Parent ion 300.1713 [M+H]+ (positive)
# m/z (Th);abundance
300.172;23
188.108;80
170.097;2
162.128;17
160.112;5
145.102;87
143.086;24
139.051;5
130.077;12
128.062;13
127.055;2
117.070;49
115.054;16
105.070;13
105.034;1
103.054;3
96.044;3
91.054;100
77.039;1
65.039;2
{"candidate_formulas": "C17H21N3O2 (+2.2 ppm), C14H25N3O2S (-9.1 ppm), C11H26ClN3O4 (+9.5 ppm); 22 CHNOPSFCl formulas within 10 ppm", "formula": "C17H21N3O2", "fragments": "188.108 C12H14NO+; 145.102 C11H13+; 91.054 C7H7+", "diagnostic_ions": "91.054 = benzyl/tropylium", "rdbe": "9", "smiles": "Cc1cc(CNC(=O)N2CCC(Cc3ccccc3)C2)no1", "instrument": "Bruker timsTOF Pro 2", "collision_energy": "20/40/60 eV combined", "ccs": "171.9"}
